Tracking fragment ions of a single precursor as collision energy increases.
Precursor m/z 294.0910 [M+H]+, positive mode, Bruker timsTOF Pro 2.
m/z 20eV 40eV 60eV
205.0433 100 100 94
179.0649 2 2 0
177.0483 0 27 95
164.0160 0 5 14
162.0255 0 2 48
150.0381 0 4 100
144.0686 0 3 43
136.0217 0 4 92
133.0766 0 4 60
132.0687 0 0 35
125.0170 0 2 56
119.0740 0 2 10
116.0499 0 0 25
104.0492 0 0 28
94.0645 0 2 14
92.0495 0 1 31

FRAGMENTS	205.0433 C10H9N2OS+, 177.0483 C9H9N2S+, 162.0255 C8H6N2S+, 144.0686 C9H8N2+, 133.0766 C8H9N2+, 132.0687 C8H8N2+, 104.0492 C7H6N+, 94.0645 C6H8N+
FORMULA	C13H15N3O3S
SMILES	Cc1cc(C(=O)NCCC(=O)O)c(C)n1-c1nccs1
NAME	3-{[2,5-dimethyl-1-(1,3-thiazol-2-yl)-1H-pyrrol-3-yl]formamido}propanoic acid
